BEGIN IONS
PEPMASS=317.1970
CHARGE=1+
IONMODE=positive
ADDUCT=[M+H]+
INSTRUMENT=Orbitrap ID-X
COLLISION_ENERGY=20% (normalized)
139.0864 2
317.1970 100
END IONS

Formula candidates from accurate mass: C17H24N4O2 (-0.6 ppm), C12H25ClN8 (+2.1 ppm), C10H24N10S (-2.8 ppm); 12 CHNOPSFCl formulas within 5 ppm. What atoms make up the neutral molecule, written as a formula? C17H24N4O2. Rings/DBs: 8. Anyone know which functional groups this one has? amide; lactam; pyridine; piperidine. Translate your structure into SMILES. CN(C)c1ccnc(C(=O)N2CCC(N3CCCC3=O)CC2)c1.
